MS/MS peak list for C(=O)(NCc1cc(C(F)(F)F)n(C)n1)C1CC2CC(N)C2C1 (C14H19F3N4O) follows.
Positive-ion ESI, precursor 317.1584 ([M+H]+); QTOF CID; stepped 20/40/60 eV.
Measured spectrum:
# BIG PEAKS
163.0484,300.1331,93.0705,180.0749
# MID-SIZE PEAKS
91.0548,77.0393,110.0971,121.0654
# SMALL PEAKS
317.1587,138.0920,110.0218,206.0543
